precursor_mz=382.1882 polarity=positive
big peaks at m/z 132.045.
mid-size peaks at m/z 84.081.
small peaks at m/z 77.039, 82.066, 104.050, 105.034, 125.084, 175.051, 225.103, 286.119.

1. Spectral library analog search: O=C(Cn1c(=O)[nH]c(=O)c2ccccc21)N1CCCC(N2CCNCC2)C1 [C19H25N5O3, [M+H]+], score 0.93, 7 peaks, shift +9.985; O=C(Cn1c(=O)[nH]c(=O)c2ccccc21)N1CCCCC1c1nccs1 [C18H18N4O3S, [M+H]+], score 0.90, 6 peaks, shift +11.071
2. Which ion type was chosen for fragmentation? [M+H]+
3. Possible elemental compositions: C14H28ClF4N3O2 (+0.8 ppm), C20H23N5O3 (+2.2 ppm), C14H28ClN5O5 (+7.9 ppm); 60 CHNOPSFCl formulas within 10 ppm
4. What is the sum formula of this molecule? C20H23N5O3
5. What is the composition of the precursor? C20H24N5O3+
6. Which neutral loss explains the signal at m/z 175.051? C11H17N3O
7. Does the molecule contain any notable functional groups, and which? amide; benzene ring; pyrrolidine; imidazole; pyrimidine
8. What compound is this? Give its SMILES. CCc1nccn1CC1CCCN1C(=O)Cn1c(=O)[nH]c(=O)c2ccccc21
9. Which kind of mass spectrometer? Bruker timsTOF Pro 2
10. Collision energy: 60 eV
11. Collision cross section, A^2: 186.7
